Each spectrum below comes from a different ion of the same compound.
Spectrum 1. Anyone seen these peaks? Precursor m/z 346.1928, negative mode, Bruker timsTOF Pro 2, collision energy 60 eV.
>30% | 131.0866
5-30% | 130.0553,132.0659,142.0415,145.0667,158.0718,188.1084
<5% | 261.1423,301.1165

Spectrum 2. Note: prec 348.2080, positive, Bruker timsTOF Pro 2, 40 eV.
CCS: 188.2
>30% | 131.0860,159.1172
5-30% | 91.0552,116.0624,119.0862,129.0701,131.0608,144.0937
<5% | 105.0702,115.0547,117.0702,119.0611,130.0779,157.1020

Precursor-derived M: 347.2001 from 346.1928 as [M-H]-; 347.2007 from 348.2080 as [M+H]+.
1. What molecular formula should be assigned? C22H25N3O
2. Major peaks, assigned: from the [M-H]- precursor, 158.0718 C9H8N3-; 145.0667 C10H9O-; 142.0415 C8H4N3-; 131.0866 C10H11-; 130.0553 C8H6N2-
3. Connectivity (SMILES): Cc1cc(C)cc(C2(C(=O)N(C)Cc3nc4ccccc4[nH]3)CCC2)c1
